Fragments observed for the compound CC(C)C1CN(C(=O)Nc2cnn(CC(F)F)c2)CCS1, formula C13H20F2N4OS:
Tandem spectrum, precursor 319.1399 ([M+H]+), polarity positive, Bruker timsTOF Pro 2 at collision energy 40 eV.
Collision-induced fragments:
msms:
- [61.0104, 0.026, "C2H5S+"]
- [69.0701, 0.276, "C5H9+"]
- [76.0215, 0.125, "C2H6NS+"]
- [78.0362, 0.028]
- [86.0965, 0.288, "C5H12N+"]
- [90.0379, 0.475, "C3H8NS+"]
- [92.0313, 0.193]
- [95.0853, 0.035, "C7H11+"]
- [101.0424, 0.391, "C5H9S+"]
- [116.0168, 0.092, "C4H6NOS+"]
- [129.0708, 0.028]
- [129.0737, 0.169, "C7H13S+"]
- [146.0536, 0.319, "C5H6F2N3+"]
- [146.1008, 1.000, "C7H16NS+"]
- [148.0956, 0.029]
- [148.0991, 0.060]
